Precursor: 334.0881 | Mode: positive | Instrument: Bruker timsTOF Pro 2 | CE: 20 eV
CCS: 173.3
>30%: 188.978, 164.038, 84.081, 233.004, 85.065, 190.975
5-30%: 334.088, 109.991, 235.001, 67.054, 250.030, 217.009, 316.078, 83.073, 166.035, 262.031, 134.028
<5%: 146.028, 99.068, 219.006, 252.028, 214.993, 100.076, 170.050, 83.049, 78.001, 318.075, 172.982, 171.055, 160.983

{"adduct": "[M+H]+", "formula": "C14H20ClNO4S", "smiles": "CCOc1cc(C)c(Cl)cc1S(=O)(=O)NCC1CCCO1"}
